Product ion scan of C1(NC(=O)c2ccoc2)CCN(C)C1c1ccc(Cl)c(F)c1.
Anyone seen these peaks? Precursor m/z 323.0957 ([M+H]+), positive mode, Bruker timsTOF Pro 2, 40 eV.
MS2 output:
strong (over 30%): 95.013 [C5H3O2+] 212.064 [C11H12ClFN+]
medium (5 to 30%): 134.053 [C9H7F+] 143.007 [C7H5ClF+] 146.053 [C10H7F+] 175.080 [C11H10FN+] 177.095 [C11H12FN+] 198.047 [C10H10ClFN+] 210.049 [C11H10ClFN+]
weak (up to 5%): 133.046 [C9H6F+] 148.069 [C10H9F+] 162.073 [C10H9FN+] 163.080 [C10H10FN+] 169.022 [C9H7ClF+] 170.019 [C8H6ClFN+] 176.087 [C11H11FN+] 181.022 [C10H7ClF+] 197.041
Ion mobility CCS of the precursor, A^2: 175.5
